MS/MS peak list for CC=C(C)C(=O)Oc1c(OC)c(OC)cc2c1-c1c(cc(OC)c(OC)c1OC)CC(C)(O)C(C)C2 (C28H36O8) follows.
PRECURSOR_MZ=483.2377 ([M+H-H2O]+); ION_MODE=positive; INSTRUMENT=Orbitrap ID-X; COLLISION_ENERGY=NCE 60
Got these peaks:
[55.054, 1000] (C4H7+), [83.049, 366] (C5H7O+)
